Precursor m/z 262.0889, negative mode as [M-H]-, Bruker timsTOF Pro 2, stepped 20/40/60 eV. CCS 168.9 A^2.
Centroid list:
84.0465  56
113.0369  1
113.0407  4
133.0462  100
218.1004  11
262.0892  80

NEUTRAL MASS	263.0958
PRECURSOR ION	C14H13FNO3-
NEUTRAL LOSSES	CO2 (carbon dioxide) to 218.1004
FORMULA	C14H14FNO3
NAME	2-[(5-fluoro-2,3-dihydro-1H-inden-1-yl)carbamoyl]cyclopropane-1-carboxylic acid
SMILES	O=C(O)C1CC1C(=O)NC1CCc2cc(F)ccc21
